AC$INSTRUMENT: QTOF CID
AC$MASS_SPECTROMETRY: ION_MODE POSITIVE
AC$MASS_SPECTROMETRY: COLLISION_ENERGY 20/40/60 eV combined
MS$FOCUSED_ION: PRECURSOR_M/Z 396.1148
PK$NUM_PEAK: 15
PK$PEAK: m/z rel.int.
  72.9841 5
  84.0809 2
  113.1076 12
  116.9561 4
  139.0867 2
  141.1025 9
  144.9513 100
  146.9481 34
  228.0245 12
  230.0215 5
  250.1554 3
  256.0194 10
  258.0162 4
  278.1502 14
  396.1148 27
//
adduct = [M+H]+
formula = C18H22ClN3O3S
smiles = O=C(c1ccc(Cl)s1)N1CCC(C(=O)N2CCN(C3CC3)C(=O)C2)CC1
